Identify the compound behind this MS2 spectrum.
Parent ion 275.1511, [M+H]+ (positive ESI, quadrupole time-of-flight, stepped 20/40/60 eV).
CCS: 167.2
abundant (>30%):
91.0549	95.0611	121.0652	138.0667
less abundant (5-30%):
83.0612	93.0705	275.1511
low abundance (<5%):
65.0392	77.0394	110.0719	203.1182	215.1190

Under [M+H]+, neutral M equals 275.1511 - 1.0073 = 274.1438 Da.
Accurate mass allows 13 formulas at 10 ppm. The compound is C14H18N4O2 (+3.1 ppm, 8 rings plus double bonds).
Taking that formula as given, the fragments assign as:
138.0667 C6H8N3O+, loss of C8H11NO
121.0652 C8H9O+, loss of C6H10N4O
95.0611 C5H7N2+, loss of C9H12N2O2
93.0705 C7H9+, loss of C7H10N4O2
91.0549 C7H7+, loss of C7H12N4O2; benzyl/tropylium
83.0612 C4H7N2+, loss of C10H12N2O2
Observed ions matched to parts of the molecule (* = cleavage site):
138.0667 *C(=O)NCc1ccnn1C
121.0652 *Cc1ccccc1OC
95.0611 *Cc1ccnn1C
93.0705 *Cc1ccccc1*
Name: 1-[(2-methoxyphenyl)methyl]-3-[(1-methyl-1H-pyrazol-5-yl)methyl]urea; Formula: C14H18N4O2; SMILES: COc1ccccc1CNC(=O)NCc1ccnn1C
